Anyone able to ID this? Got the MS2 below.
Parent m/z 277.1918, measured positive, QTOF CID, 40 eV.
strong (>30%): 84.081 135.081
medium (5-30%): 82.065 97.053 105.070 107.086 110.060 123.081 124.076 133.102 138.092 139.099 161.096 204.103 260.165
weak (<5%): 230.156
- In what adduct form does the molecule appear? [M+H]+
- Formula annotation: C16H24N2O2
- In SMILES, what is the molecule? Cc1ccc(OC2CCN(C(=O)CCN)CC2)cc1C
- Common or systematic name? 3-amino-1-[4-(3,4-dimethylphenoxy)piperidin-1-yl]propan-1-one
